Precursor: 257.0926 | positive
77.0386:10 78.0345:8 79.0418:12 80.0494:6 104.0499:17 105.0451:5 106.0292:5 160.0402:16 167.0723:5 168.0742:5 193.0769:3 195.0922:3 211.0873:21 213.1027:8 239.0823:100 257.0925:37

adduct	[M+H]+
candidate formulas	C14H12N2O3 (+2.1 ppm), C12H9FN6 (-7.6 ppm), C7H9FN8O2 (+8.1 ppm); 26 CHNOPSFCl formulas within 10 ppm
formula	C14H12N2O3
precursor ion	C14H13N2O3+
fragments	239.0823 C14H11N2O2+, 211.0873 C13H11N2O+, 160.0402 C9H6NO2+, 104.0499 C7H6N+, 79.0418 C5H5N+
rdbe	10
smiles	Cc1cccc(C(=O)O)c1NC(=O)c1ccncc1
instrument	Bruker timsTOF Pro 2
collision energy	stepped 20/40/60 eV
ccs	161.3
